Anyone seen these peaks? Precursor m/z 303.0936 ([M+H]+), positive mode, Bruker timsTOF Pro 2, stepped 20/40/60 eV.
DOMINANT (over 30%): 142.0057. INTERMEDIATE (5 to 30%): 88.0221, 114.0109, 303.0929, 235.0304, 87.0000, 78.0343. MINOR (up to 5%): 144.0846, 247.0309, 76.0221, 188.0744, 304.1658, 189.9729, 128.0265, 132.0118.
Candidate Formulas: C10H14N4O7 (+0.2 ppm), C13H19ClN2O2S (+2.5 ppm), C9H9F3N8O (+3.9 ppm), C16H15FN2OS (-8.6 ppm); 55 CHNOPSFCl formulas within 10 ppm
Formula: C13H19ClN2O2S
Fragments: 247.0309 C9H12ClN2O2S+; 235.0304 C8H12ClN2O2S+; 144.0846 C7H14NS+; 142.0057 C6H5ClNO+; 114.0109 C5H5ClN+; 88.0221 C3H6NS+; 78.0343 C5H4N+; 76.0221 C2H6NS+
Smiles: Cn1cc(Cl)cc1C(=O)N1CCS(=O)C(C)(C)CC1
Name: 4-(4-chloro-1-methyl-1H-pyrrole-2-carbonyl)-7,7-dimethyl-1lambda4,4-thiazepan-1-one
